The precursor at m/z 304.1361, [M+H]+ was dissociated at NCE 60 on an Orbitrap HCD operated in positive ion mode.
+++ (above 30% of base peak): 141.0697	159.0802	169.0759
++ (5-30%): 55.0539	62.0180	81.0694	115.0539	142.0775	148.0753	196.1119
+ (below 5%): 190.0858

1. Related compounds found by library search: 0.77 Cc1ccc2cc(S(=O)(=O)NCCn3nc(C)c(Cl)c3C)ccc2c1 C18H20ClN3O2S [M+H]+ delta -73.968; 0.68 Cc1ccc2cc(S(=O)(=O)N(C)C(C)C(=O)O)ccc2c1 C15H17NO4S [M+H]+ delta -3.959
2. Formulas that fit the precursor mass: C17H21NO2S (-1.6 ppm), C10H18FN7OS (+3.5 ppm), C10H21N7S2 (-3.8 ppm); 16 CHNOPSFCl formulas within 5 ppm
3. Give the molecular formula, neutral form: C17H21NO2S
4. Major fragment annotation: 142.0775 C11H10+; 141.0697 C11H9+; 81.0694 C6H9+
5. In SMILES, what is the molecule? Cc1ccc2cc(S(=O)(=O)NC3CCCCC3)ccc2c1
